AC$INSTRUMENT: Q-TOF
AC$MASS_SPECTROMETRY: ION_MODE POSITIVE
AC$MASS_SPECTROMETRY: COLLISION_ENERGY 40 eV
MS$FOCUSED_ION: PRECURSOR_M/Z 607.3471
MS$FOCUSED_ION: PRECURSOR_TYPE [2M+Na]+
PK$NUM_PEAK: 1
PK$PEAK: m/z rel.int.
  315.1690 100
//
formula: C16H24N2O3
